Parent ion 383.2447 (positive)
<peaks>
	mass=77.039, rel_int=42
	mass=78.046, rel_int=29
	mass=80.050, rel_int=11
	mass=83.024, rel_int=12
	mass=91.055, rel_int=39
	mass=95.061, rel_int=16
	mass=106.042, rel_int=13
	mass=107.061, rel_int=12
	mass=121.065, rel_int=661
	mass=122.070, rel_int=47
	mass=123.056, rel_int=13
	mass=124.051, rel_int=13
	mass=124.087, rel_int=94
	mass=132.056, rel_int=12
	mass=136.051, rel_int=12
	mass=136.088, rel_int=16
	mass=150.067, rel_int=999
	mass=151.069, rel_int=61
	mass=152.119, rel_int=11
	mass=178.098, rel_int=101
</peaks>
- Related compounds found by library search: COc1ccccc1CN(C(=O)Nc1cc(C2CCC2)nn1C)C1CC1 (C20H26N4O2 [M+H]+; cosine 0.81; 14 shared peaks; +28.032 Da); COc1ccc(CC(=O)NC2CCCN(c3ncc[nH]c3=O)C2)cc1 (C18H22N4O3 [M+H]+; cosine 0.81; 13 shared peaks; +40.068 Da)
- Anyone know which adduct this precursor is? [M+H]+
- Neutral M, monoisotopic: 382.2369
- What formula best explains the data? C22H30N4O2
- Assign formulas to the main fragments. 178.098 C9H12N3O+; 150.067 C7H8N3O+; 124.087 C6H10N3+; 121.065 C8H9O+; 77.039 C6H5+
- Which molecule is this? 3-(3-cyclobutyl-1-methyl-1H-pyrazol-5-yl)-1-(1-cyclopropylethyl)-1-[(4-methoxyphenyl)methyl]urea
- Structure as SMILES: COc1ccc(CN(C(=O)Nc2cc(C3CCC3)nn2C)C(C)C2CC2)cc1
- Instrument: Bruker timsTOF Pro 2
- Collision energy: 60 eV
- CCS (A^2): 201.2
